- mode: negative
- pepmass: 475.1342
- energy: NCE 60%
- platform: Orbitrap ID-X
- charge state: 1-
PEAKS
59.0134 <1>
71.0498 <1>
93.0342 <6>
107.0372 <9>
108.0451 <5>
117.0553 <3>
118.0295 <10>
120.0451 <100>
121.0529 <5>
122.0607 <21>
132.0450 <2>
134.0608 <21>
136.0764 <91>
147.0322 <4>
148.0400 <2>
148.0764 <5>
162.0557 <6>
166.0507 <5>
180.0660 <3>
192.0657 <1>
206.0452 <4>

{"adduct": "[M-H]-", "neutral_mass": "476.1431", "candidate_formulas": "C19H21F5N6OS (-0.6 ppm), C15H25Cl2F3N8O2 (-3.1 ppm), C22H24N2O10 (-3.4 ppm); 189 CHNOPSFCl formulas within 5 ppm", "formula": "C22H24N2O10", "fragments": "162.0557 C9H8NO2-; 136.0764 C8H10NO-; 134.0608 C8H8NO-; 122.0607 C7H8NO-; 121.0529 C7H7NO-; 120.0451 C7H6NO-; 118.0295 C7H4NO-; 93.0342 C6H5O-", "name": "BAPTA", "smiles": "O=C(O)CN(CC(=O)O)c1ccccc1OCCOc1ccccc1N(CC(=O)O)CC(=O)O"}
